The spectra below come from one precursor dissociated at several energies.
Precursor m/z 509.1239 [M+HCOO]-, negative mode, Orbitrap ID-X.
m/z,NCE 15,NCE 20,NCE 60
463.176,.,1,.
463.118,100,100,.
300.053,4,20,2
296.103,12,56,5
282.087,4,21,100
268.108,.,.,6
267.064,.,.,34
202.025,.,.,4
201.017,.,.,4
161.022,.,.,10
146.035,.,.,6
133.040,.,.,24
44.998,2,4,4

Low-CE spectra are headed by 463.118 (C24H20ClN4O4-); high-CE spectra are headed by 282.087 (C15H12N3O3-).
FRAGMENTS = 463.118 C24H20ClN4O4-, 282.087 C15H12N3O3-
FORMULA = C24H21ClN4O4
SMILES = COc1ccc(Cn2c(=O)c3ncccc3n(CC(=O)NCc3ccccc3Cl)c2=O)cc1
